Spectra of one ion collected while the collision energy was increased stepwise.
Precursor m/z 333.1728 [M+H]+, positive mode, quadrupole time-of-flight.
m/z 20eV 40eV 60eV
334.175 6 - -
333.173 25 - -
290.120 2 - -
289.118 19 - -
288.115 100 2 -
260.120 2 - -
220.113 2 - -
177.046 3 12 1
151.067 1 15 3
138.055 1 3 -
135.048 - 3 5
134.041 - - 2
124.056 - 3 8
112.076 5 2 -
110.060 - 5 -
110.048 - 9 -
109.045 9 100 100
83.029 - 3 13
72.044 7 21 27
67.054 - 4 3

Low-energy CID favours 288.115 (C15H15FN3O2+), whereas high-energy CID favours 109.045 (C7H6F+).
{"fragments": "288.115 C15H15FN3O2+; 177.046 C9H6FN2O+; 151.067 C8H8FN2+; 109.045 C7H6F+; 72.044 C3H6NO+", "formula": "C17H21FN4O2", "smiles": "CN(C)C(=O)N1CCC(c2nc(Cc3ccc(F)cc3)no2)CC1"}
